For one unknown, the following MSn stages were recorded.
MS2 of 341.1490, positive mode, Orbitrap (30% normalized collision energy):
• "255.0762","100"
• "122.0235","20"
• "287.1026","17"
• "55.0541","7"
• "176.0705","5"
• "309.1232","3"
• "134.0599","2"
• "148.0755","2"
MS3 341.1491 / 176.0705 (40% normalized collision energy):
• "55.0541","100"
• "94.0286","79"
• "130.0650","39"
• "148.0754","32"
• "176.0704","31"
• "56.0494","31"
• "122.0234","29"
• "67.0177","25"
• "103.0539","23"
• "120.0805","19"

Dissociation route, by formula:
C19H21N2O4+, minus C9H11NO2 gives C10H10NO2+
Question: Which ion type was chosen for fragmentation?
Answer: [M+H]+
Question: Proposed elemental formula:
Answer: C19H20N2O4
Question: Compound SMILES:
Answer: COC(=O)c1ccccc1N(C)C(=O)c1ccnc(OCC2CC2)c1
